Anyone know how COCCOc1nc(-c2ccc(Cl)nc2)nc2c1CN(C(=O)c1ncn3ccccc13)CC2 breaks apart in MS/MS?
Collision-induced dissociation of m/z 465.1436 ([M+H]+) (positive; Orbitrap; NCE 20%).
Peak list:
{"msms": [[145.040, 93, "C8H5N2O+"], [163.050, 100, "C8H7N2O2+"], [465.147, 4]]}
